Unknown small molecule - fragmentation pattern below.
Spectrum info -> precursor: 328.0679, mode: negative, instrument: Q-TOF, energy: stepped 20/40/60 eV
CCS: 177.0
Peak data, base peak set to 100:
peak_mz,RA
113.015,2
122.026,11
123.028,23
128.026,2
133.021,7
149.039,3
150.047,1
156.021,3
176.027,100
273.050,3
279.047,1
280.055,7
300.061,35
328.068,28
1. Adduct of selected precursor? [M-H]-
2. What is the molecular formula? C15H12FN5OS
3. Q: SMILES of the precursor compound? O=C(Nc1cc(-n2cnnn2)ccc1F)c1sccc1C1CC1
